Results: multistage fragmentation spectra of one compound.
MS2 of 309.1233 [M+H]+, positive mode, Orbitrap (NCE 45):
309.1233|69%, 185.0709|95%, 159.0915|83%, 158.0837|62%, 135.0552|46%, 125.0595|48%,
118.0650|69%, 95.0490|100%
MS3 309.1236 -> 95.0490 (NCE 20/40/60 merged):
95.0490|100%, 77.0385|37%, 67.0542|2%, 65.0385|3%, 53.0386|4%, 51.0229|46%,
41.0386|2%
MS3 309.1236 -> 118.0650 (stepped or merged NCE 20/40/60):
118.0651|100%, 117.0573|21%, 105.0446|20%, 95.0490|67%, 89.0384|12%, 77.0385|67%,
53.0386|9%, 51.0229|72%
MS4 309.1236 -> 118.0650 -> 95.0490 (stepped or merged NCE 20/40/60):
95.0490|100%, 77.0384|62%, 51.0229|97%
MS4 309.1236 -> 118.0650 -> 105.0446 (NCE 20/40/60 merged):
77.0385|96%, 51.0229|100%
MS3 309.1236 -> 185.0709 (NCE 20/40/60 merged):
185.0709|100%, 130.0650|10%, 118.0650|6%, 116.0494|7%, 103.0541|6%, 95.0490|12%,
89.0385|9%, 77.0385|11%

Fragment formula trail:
C18H17N2O3+ -(C12H10N2O2)-> C6H7O+
C18H17N2O3+ -(C7H8O2)-> C11H9N2O+
Molecular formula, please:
C18H16N2O3
Candidate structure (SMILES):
O=C(Oc1ccc(OC)cc1)c1cnn(-c2ccccc2)c1C
